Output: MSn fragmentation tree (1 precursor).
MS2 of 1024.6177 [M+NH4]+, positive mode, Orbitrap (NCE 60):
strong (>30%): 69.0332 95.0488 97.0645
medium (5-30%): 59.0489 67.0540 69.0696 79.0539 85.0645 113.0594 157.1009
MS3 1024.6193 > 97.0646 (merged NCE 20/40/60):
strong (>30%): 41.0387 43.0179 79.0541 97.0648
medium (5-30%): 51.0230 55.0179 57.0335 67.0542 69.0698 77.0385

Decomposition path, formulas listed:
C54H90NO17+ -(C48H81NO16)-> C6H9O+
Formula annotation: C54H86O17. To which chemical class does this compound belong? Lipids and lipid-like molecules > Steroids and steroid derivatives > Steroidal glycosides. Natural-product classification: Terpenoids; Steroids; Pregnane steroids. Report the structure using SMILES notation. CC1OC(OC2CCC3(C)C(=CCC4C3CC(OC(=O)C(C)=CC)C3(C)C(C(C)=O)CCC43O)C2)CC(OC)C1OC1CC(OC)C(OC2CC(OC)C(OC3CC(OC)C(O)C(C)O3)C(C)O2)C(C)O1. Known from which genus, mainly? Hoodia.
